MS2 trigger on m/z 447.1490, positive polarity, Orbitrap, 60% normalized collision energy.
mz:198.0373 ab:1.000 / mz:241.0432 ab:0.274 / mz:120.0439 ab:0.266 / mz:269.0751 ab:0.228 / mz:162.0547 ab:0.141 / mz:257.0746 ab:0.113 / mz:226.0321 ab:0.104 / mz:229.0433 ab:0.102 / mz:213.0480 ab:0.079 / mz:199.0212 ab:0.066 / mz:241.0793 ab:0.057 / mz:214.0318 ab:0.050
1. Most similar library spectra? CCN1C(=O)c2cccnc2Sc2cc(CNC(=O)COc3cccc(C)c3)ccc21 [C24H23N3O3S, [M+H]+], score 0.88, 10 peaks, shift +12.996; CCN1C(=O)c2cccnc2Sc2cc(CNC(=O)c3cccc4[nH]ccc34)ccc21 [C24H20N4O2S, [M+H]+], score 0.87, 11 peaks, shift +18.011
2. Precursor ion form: [M+H]+
3. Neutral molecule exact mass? 446.1413
4. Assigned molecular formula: C24H22N4O3S
5. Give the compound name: 4-ACETAMIDO-N-[(6-ETHYL-5-OXO-5,6-DIHYDROPYRIDO[2,3-B][1,5]BENZOTHIAZEPIN-9-YL)METHYL]BENZAMIDE
6. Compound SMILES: CCN1C(=O)c2cccnc2Sc2cc(CNC(=O)c3ccc(NC(C)=O)cc3)ccc21
